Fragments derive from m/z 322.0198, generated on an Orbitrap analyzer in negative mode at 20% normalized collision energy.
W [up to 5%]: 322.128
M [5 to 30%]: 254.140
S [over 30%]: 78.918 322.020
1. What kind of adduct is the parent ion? [M-H]-
2. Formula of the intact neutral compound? C13H14BrN3O2
3. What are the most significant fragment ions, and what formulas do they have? 78.918 Br-
4. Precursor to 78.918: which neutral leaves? C13H13N3O2
5. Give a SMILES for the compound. O=C(O)c1cc(Br)cc(NCCCn2cccn2)c1
